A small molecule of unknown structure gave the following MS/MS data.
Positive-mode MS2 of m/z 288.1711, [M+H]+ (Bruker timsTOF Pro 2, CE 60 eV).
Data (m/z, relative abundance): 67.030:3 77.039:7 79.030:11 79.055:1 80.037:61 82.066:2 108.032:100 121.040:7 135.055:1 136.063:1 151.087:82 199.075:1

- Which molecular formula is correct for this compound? C16H21N3O2
- Canonical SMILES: CCOc1ccc(NC(=O)c2cc(CC(C)C)n[nH]2)cc1
